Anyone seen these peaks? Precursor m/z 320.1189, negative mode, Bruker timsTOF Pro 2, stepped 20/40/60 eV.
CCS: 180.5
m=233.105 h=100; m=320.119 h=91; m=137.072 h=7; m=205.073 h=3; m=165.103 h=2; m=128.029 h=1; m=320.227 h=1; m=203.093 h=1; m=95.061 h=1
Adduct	[M-H]-
Candidate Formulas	C14H19N5O2S (+0.7 ppm), C11H17F2N5O4 (+4.1 ppm), C11H21Cl2N7 (+8.2 ppm), C8H19ClF3N7O (-9.3 ppm); 43 CHNOPSFCl formulas within 10 ppm
Formula	C14H19N5O2S
Fragments	137.072 C7H9N2O-
Smiles	CCc1nnc(NC(=O)C2CCOC2c2cnn(CC)c2)s1
